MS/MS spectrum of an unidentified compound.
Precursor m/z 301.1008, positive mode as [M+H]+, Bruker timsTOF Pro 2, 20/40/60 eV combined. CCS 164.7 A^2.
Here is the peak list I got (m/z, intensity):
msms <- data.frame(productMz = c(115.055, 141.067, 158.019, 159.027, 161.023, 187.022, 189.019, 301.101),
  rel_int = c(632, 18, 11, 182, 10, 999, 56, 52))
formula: C16H16N2O2S
groups: amide; benzene ring; pyrrolidine; thiophene
smiles: NC(=O)C1CCN(C(=O)c2sccc2-c2ccccc2)C1
